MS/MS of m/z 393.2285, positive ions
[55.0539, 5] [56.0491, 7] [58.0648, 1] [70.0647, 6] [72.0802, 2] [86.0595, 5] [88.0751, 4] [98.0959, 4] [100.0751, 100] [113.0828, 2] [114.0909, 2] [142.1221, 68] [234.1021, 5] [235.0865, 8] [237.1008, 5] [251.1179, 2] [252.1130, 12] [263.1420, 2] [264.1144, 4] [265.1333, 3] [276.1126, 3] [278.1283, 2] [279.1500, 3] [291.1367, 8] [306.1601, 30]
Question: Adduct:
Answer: [M+H]+
Question: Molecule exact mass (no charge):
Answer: 392.2212
Question: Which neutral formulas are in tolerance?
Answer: C23H28N4O2 (0.0 ppm), C13H26F2N10O2 (+1.0 ppm), C20H37FO2S2 (-1.7 ppm), C22H33ClN2O2 (-4.7 ppm); 28 CHNOPSFCl formulas within 5 ppm
Question: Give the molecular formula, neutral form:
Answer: C23H28N4O2
Question: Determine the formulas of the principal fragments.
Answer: 306.1601 C19H20N3O+, 142.1221 C8H16NO+, 100.0751 C5H10NO+
Question: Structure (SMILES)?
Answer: CCC(CN1CCOCC1)Nc1nc(-c2ccc(OC)cc2)nc2ccccc12
Question: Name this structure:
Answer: 2-(4-METHOXYPHENYL)-N-[1-(MORPHOLIN-4-YL)BUTAN-2-YL]QUINAZOLIN-4-AMINE
Question: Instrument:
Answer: Orbitrap ID-X
Question: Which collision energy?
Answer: 60% (normalized)
